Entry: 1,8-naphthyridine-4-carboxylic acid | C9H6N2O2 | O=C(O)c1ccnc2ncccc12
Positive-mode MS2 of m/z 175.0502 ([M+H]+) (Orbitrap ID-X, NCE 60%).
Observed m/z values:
strong (>30%): 96.0440 104.0491 131.0601 147.0550
medium (5-30%): 78.0334 95.0488 130.0523
